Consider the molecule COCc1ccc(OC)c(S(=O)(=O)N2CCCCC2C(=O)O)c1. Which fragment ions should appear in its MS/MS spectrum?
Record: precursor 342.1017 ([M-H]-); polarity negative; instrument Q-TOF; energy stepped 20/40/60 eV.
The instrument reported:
tall [> 30 %]:
119.051 215.039 342.103
medium [5–30 %]:
91.055 121.066 151.076 201.023
